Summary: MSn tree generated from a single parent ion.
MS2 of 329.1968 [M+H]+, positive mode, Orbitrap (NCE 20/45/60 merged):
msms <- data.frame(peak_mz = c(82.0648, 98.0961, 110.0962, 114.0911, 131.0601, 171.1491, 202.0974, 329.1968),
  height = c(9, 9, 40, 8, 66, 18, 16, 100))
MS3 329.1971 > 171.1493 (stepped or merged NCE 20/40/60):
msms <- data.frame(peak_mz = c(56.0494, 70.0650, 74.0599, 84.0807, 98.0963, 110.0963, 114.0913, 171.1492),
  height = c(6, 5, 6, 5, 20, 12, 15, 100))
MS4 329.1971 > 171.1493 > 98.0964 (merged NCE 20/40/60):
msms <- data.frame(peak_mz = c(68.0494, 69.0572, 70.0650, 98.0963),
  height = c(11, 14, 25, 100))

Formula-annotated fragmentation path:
C18H25N4O2+ -(C9H6N2O)-> C9H19N2O+ -(C3H7NO)-> C6H12N+
Question: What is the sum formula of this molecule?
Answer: C18H24N4O2
Question: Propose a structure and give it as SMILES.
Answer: CCN1CCC2OCCN(C(=O)Cc3ccc4cn[nH]c4c3)C2C1
